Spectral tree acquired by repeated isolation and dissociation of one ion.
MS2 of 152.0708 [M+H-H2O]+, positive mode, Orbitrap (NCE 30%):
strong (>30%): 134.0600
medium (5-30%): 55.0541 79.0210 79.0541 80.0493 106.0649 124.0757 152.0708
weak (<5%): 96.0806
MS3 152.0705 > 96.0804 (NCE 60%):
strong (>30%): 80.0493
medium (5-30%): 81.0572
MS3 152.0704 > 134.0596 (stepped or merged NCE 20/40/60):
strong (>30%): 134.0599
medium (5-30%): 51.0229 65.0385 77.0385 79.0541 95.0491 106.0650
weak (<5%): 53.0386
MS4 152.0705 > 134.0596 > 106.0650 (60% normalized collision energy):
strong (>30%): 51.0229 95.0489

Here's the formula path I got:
C8H10NO2+ -(C2O2)-> C6H10N+
C8H10NO2+ -(H2O)-> C8H8NO+ -(CO)-> C7H8N+
Which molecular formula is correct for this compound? C8H11NO3
Classify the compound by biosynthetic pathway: Alkaloids / Nicotinic acid alkaloids
Best-matching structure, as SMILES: Cc1ncc(CO)c(CO)c1O
Title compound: pyridoxine
Organisms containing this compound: Homo sapiens, Escherichia coli
